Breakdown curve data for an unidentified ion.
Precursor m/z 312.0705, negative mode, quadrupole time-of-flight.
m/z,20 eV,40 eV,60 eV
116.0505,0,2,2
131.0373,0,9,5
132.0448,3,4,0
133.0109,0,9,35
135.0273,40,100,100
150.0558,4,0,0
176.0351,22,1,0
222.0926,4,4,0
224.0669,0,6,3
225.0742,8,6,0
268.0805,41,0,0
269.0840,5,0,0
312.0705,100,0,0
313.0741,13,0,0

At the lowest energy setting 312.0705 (C17H14NO3S-) is the base peak; at the highest, 135.0273 (C8H7S-) is.
Which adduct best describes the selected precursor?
[M-H]-
Determine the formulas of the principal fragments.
268.0805 C16H14NOS-, 176.0351 C9H6NO3-, 135.0273 C8H7S-, 133.0109 C8H5S-
Which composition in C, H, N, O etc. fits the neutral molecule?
C17H15NO3S
Proposed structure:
c1cccc2c1SCC2C(=O)NCc1cccc(C(=O)O)c1
